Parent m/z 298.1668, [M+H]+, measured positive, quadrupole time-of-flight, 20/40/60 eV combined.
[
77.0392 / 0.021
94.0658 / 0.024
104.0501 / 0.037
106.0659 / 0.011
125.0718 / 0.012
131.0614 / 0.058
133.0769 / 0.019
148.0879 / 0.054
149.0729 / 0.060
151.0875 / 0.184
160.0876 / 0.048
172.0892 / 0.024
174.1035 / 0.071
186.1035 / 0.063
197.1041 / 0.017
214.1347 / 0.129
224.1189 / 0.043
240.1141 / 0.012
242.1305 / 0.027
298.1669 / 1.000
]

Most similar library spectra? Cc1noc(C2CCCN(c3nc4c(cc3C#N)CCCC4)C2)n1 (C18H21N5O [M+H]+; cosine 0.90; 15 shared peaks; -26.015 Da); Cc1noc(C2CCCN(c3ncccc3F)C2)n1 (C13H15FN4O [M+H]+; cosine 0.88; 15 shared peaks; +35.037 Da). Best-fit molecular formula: C16H19N5O. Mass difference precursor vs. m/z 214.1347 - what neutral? C3H4N2O. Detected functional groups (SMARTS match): nitrile, pyridine, piperidine. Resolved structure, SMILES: Cc1cc(C)c(C#N)c(N2CCCC(c3nc(C)no3)C2)n1.
